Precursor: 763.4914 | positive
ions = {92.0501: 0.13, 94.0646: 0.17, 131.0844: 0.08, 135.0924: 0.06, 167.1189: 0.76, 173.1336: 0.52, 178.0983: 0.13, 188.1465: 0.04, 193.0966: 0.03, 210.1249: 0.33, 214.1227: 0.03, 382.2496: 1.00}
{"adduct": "[2M+H]+", "formula": "C23H31N3O2", "groups": "methoxy; urea; benzene ring; pyridine", "smiles": "COCCN(Cc1cccnc1)C(=O)NC1CCCc2ccc(C(C)C)cc21", "instrument": "Bruker timsTOF Pro 2", "collision_energy": "60 eV", "ccs": "278.4"}
